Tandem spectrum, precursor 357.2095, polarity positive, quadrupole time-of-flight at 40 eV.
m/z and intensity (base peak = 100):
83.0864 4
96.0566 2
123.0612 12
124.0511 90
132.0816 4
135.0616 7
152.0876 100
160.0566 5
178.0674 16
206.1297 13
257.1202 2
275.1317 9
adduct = [M+H]+
formula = C20H25FN4O
smiles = Cc1cc(NC(=O)N2CCc3ccc(F)cc3C2)nn1C1CCCCC1
